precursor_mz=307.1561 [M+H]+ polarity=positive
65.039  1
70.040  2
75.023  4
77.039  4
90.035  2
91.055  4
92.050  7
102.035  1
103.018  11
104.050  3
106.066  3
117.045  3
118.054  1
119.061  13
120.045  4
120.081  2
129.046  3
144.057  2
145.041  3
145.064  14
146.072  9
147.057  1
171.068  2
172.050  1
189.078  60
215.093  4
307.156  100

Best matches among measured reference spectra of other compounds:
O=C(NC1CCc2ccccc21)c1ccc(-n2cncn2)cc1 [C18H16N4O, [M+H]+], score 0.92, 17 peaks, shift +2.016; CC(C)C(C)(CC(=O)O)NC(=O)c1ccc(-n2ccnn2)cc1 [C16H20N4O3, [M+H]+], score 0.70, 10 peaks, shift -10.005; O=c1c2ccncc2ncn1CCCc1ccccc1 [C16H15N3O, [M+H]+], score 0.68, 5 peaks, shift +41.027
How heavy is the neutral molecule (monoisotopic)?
306.1481
Molecular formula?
C18H18N4O
Major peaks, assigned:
189.078 C9H9N4O+, 145.064 C10H9O+, 103.018 C7H3O+
Q: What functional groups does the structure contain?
amide, benzene ring
Connectivity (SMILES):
Cc1ccccc1C(C)NC(=O)c1ccc(-n2cncn2)cc1
Which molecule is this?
N-[1-(2-methylphenyl)ethyl]-4-(1H-1,2,4-triazol-1-yl)benzamide
Instrument:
Bruker timsTOF Pro 2
Energy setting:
stepped 20/40/60 eV
CCS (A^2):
192.0
